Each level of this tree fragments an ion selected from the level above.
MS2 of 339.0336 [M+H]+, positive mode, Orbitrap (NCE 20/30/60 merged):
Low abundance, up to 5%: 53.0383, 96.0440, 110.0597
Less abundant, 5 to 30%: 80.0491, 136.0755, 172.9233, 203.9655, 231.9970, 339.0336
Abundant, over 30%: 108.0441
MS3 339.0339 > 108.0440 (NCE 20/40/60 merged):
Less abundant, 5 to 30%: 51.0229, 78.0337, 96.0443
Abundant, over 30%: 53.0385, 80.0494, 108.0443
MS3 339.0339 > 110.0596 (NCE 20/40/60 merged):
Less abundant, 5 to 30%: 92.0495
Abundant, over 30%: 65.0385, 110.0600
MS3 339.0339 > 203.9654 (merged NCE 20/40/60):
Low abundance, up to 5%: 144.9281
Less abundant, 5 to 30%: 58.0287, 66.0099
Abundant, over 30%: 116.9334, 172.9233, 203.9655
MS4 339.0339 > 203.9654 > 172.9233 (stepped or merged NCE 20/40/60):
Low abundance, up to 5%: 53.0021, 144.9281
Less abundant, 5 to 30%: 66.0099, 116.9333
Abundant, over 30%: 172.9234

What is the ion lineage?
C14H16BrN2O3+ -(C8H10BrNO2)-> C6H6NO+
C14H16BrN2O3+ -(C8H8BrNO2)-> C6H8NO+
C14H16BrN2O3+ -(C8H9NO)-> C6H7BrNO2+ -(CH5N)-> C5H2BrO2+
1. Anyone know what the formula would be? C14H15BrN2O3
2. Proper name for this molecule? 5-BROMO-N-[(2-ETHOXYPYRIDIN-3-YL)METHYL]-N-METHYLFURAN-2-CARBOXAMIDE
3. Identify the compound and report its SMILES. CCOc1ncccc1CN(C)C(=O)c1ccc(Br)o1
